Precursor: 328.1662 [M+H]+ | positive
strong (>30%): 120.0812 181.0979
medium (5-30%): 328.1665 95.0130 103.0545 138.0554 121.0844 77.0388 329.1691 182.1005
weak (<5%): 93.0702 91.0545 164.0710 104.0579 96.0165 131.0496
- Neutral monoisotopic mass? 327.1583
- Provide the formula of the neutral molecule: C18H21N3O3
- Peak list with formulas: 181.0979 C9H13N2O2+; 138.0554 C7H8NO2+; 120.0812 C8H10N+; 103.0545 C8H7+; 95.0130 C5H3O2+; 93.0702 C7H9+; 91.0545 C7H7+; 77.0388 C6H5+
- Any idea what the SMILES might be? NC(Cc1ccccc1)C(=O)N1CCN(C(=O)c2ccco2)CC1
- Which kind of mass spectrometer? Bruker timsTOF Pro 2
- Collision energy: stepped 20/40/60 eV
- CCS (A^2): 174.5
